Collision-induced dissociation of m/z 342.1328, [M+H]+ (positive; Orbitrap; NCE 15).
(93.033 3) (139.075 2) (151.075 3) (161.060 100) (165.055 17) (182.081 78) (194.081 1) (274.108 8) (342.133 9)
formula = C19H19NO5
precursor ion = C19H20NO5+
smiles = COc1cc(OC)cc(C(=O)NCC(c2ccco2)c2ccco2)c1
